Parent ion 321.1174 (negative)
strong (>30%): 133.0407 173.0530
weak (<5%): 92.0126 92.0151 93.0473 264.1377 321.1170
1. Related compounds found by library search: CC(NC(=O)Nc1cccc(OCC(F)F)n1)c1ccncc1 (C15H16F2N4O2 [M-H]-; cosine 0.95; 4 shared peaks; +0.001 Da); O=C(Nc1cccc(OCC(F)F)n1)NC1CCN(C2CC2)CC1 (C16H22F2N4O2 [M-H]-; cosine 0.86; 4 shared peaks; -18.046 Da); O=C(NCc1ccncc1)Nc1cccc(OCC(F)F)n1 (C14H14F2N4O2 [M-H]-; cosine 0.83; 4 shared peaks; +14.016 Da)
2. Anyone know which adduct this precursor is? [M-H]-
3. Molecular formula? C15H16F2N4O2
4. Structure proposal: CC(NC(=O)Nc1cccc(OCC(F)F)n1)c1cccnc1
5. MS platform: Bruker timsTOF Pro 2
6. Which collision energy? 20 eV
7. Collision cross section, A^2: 178.2
